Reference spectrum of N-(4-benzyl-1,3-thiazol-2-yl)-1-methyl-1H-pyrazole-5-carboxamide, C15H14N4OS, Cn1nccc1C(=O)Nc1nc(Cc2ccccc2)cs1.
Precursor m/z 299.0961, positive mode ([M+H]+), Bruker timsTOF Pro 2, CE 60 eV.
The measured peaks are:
msms = {109.0400: (100, "C5H5N2O+"), 138.9967: (6, "C5H3N2OS+"), 70.9951: 5, 115.0545: 3, 82.0289: 2}
CCS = 169.8
